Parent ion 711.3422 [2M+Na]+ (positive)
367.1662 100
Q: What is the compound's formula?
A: C17H21FN6O
Q: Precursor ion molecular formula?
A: C34H42F2N12NaO2+
Q: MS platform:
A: Bruker timsTOF Pro 2
Q: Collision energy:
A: 60 eV
Q: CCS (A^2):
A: 264.0
